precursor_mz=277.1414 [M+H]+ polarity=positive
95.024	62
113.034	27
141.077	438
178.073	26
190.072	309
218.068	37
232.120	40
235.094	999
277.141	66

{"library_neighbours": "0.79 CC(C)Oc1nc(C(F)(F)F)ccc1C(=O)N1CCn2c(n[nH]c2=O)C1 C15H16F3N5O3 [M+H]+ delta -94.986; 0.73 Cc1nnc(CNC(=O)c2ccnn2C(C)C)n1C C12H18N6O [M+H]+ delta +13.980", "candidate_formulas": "C9H17FN6O3 (-1.8 ppm), C12H16N6O2 (+2.4 ppm), C9H20ClF3N4 (+4.6 ppm); 10 CHNOPSFCl formulas within 5 ppm", "formula": "C12H16N6O2", "fragments": "235.094 C9H11N6O2+; 190.072 C8H8N5O+; 141.077 C5H9N4O+", "smiles": "CC(C)n1nccc1C(=O)Nc1cnn(CC(N)=O)c1", "instrument": "Orbitrap ID-X", "collision_energy": "NCE 20"}
